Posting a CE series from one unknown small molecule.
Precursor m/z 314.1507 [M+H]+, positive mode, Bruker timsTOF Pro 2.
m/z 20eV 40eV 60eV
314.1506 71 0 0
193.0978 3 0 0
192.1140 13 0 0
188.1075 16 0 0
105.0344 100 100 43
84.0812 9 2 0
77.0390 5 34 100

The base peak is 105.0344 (C7H5O+) when the collision energy is low and 77.0390 (C6H5+) when it is high.
Fragments: 192.1140 C10H14N3O+, 188.1075 C12H14NO+, 105.0344 C7H5O+, 77.0390 C6H5+
Formula: C17H19N3O3
Smiles: c1cccc(C(=O)N2CCCC(NC(=O)c3cc(C)on3)C2)c1
